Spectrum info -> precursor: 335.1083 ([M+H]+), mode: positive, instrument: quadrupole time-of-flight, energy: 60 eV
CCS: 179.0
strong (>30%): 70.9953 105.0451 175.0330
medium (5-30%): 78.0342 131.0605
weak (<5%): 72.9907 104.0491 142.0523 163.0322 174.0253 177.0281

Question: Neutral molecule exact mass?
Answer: 334.1001
Question: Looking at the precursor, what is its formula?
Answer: C17H15N6S+
Question: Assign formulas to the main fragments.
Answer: 175.0330 C9H7N2S+, 78.0342 C5H4N+
Question: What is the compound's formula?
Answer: C17H14N6S
Question: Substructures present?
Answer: aniline nitrogen; benzene ring; pyridine; thiazole
Question: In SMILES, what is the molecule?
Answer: c1ccc(-n2cnnc2NCc2csc(-c3ccccn3)n2)cc1
